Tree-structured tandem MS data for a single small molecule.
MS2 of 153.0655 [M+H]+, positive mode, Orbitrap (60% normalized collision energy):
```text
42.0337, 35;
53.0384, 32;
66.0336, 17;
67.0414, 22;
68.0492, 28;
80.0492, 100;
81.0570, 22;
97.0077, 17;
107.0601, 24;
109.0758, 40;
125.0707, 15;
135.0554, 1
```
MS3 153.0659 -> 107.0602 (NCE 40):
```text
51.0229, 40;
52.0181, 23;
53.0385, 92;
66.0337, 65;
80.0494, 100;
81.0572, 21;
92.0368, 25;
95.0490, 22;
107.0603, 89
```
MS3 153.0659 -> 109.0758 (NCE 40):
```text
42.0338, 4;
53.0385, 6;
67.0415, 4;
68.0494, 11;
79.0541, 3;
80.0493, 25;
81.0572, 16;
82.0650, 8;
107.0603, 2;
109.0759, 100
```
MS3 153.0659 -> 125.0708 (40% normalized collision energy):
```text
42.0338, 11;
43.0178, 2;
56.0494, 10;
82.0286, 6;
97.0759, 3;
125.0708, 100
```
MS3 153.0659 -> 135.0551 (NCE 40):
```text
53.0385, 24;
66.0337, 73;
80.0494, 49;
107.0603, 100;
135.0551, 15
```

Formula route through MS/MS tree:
C7H9N2O2+ -(CH2O2)-> C6H7N2+
C7H9N2O2+ -(CO2)-> C6H9N2+
C7H9N2O2+ -(CO)-> C6H9N2O+
C7H9N2O2+ -(H2O)-> C7H7N2O+
{"formula": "C7H8N2O2", "smiles": "Cc1cc(C(=O)O)c(C)nn1"}
